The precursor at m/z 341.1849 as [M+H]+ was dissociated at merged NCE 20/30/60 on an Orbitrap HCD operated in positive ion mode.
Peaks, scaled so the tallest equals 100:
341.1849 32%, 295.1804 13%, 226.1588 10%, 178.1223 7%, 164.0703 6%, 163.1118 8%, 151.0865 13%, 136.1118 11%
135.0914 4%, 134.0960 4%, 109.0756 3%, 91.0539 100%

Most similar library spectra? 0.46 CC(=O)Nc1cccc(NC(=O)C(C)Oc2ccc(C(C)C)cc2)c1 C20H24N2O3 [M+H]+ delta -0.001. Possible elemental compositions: C10H22F2N8O3 (-2.0 ppm), C20H24N2O3 (-3.1 ppm), C13H29N2O6P (+3.8 ppm); 19 CHNOPSFCl formulas within 5 ppm. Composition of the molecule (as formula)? C20H24N2O3. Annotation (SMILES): CCc1cccc(C)c1NC(=O)CC(NCc1ccccc1)C(=O)O. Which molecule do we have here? 2-(benzylamino)-4-((2-ethyl-6-methylphenyl)amino)-4-oxobutanoic acid.
